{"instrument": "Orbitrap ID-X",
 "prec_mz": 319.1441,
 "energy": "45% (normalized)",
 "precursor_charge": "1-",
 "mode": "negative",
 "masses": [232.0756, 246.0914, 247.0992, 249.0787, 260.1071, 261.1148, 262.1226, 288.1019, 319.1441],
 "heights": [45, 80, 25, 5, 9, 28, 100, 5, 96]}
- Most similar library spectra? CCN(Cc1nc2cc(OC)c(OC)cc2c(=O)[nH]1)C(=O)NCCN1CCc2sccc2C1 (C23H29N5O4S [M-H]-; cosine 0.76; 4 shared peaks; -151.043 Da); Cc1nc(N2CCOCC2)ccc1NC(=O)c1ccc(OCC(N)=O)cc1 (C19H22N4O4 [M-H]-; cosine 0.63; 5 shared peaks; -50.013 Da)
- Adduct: [M-H]-
- Neutral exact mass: 320.1525
- Give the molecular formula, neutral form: C20H20N2O2
- Neutral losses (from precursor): CH5N (methylamine) to 288.1019
- Best-matching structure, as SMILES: COc1cccc(-c2[nH]c3ccccc3c2C2CCC(=O)N2C)c1
